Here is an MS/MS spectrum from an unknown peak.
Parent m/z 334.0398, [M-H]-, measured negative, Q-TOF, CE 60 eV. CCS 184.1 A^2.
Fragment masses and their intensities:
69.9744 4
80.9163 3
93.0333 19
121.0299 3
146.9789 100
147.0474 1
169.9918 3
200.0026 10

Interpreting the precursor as [M-H]- gives M = 334.0398 + 1.0073, i.e. 335.0471 Da.
Formula: C15H13NO6S, +2.1 ppm, RDBE 10 (one of 91 candidates at 10 ppm).
Peak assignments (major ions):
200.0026 C7H6NO4S-, loss of C8H6O2
169.9918 C6H4NO3S-, loss of C9H8O3
146.9789 C7HNOS-, loss of C8H11O5
121.0299 C7H5O2-, loss of C8H7NO4S
93.0333 C6H5O-, loss of C9H7NO5S
Assign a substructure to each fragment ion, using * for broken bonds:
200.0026 *NS(=O)(=O)c1ccc2c(c1)OCO2
What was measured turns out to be O=C(O)c1cccc(CNS(=O)(=O)c2ccc3c(c2)OCO3)c1, i.e. C15H13NO6S.
